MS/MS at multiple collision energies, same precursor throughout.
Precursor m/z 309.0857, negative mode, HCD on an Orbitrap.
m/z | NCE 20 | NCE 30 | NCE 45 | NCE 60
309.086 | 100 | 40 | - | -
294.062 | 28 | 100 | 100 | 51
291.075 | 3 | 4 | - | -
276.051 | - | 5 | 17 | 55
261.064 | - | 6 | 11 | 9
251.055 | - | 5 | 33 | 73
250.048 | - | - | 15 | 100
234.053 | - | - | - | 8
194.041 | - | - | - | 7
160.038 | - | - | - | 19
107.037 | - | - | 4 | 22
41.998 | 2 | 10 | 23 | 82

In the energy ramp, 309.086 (C15H12F3N2O2-) starts as the base peak and 250.048 (C13H7F3NO-) ends as it.
What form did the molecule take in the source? [M-H]-
Formula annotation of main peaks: 294.062 C14H9F3N2O2-, 276.051 C14H7F3N2O-, 261.064 C14H8F3N2-, 251.055 C13H8F3NO-, 250.048 C13H7F3NO-, 160.038 C7H5F3N-, 107.037 C6H5NO-, 41.998 CNO-
What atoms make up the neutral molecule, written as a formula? C15H13F3N2O2
Identify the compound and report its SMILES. COc1ccc(Nc2cccc(C(F)(F)F)c2)c(C(N)=O)c1
